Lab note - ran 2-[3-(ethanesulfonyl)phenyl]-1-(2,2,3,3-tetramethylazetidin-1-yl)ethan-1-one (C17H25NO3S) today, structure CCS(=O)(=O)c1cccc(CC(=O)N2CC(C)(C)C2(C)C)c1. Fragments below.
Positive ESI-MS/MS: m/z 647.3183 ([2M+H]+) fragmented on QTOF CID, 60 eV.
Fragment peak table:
97.1011 19 = C7H13+
183.0477 100 = C9H11O2S+
211.0434 14 = C10H11O3S+
240.0699 45 = C11H14NO3S+
268.0977 9
